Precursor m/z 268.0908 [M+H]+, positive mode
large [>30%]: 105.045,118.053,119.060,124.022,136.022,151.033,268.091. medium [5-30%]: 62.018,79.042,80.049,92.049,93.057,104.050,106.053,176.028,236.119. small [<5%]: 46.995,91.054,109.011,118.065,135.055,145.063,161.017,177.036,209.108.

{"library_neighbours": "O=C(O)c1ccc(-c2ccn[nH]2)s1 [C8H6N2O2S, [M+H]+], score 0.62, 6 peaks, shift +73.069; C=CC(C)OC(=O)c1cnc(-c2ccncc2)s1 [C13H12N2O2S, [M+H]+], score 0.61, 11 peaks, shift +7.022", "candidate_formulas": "C11H16ClF2NO2 (-0.9 ppm), C15H13N3S (+1.9 ppm), C7H14F5N3S (+2.5 ppm), C14H15ClFNO (+3.4 ppm), C13H15FNO2P (+4.0 ppm); 11 CHNOPSFCl formulas within 5 ppm", "formula": "C15H13N3S", "fragments": "104.050 C7H6N+; 93.057 C6H7N+; 92.049 C6H6N+; 80.049 C5H6N+; 79.042 C5H5N+", "class": "Benzenoids > Benzene and substituted derivatives > Aniline and substituted anilines", "smiles": "Cc1cccc(Nc2nc(-c3ccncc3)cs2)c1", "instrument": "Orbitrap ID-X", "collision_energy": "NCE 60%"}
